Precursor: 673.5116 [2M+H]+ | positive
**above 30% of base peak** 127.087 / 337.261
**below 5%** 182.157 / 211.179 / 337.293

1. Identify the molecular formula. C18H32N4O2
2. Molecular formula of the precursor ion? C36H65N8O4+
3. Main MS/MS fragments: 337.261 C18H33N4O2+; 211.179 C12H23N2O+; 127.087 C6H11N2O+
4. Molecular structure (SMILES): COCCn1cc(CNC(=O)N2CCC(C)(C)CC(C)(C)C2)cn1
5. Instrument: Bruker timsTOF Pro 2
6. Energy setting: 40 eV
7. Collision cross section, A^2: 267.7
